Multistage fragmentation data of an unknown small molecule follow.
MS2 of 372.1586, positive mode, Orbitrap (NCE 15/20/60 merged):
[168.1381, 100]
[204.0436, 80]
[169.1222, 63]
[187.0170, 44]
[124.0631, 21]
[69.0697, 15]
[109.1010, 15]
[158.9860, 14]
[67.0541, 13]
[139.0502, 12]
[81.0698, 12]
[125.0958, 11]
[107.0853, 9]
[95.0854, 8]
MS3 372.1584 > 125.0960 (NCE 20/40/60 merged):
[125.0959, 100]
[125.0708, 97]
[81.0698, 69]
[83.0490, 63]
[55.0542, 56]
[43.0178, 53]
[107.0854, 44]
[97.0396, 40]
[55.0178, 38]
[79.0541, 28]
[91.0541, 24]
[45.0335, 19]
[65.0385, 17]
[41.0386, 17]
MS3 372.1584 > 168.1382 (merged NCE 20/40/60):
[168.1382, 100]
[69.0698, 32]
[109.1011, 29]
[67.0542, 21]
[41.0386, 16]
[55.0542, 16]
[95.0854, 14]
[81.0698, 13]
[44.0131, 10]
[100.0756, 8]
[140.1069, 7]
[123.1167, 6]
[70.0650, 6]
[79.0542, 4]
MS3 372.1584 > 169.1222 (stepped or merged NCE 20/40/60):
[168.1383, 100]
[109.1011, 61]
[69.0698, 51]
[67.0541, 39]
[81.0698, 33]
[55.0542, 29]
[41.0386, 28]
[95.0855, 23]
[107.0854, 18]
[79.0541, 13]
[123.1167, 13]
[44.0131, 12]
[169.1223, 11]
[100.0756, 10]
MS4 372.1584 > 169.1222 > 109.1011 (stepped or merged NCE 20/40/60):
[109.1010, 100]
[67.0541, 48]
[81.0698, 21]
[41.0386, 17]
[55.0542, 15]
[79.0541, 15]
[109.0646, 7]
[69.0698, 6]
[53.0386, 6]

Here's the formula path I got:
C16H26N3O5S+ -(C8H13N3O4S)-> C8H13O+
C16H26N3O5S+ -(C6H8N2O4S)-> C10H18NO+
C16H26N3O5S+ -(C6H9N3O3S)-> C10H17O2+ -(C2H4O2)-> C8H13+
Which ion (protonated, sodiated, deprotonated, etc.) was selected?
[M+H]+
Formula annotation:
C16H25N3O5S
Output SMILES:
C1C(CC(=O)NS(=O)(=O)c2cnn3c2OCCC3)CCOC1C(C)C
